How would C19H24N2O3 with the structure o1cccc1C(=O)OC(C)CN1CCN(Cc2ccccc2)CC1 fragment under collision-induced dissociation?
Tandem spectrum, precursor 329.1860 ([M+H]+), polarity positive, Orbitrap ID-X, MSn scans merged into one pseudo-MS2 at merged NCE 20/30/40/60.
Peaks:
LARGE (over 30%): 91.054 95.013 217.170 329.186
MEDIUM (5 to 30%): 56.049 65.038 70.065 72.081 84.081 98.096 121.065 122.060 126.115 146.096 153.054 258.112
